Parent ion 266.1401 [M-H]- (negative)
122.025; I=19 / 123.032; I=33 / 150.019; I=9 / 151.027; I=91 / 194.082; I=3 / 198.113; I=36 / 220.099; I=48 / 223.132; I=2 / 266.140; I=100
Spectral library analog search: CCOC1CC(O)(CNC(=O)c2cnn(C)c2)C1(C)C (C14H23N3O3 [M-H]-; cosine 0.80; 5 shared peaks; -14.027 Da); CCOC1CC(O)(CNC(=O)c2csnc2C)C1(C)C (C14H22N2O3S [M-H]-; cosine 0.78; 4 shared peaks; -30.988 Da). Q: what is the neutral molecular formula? C14H21NO4. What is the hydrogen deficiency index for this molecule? 5. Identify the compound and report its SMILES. CCOC1CC(O)(CNC(=O)c2ccoc2)C1(C)C. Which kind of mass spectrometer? Bruker timsTOF Pro 2. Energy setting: 20 eV. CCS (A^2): 161.3.
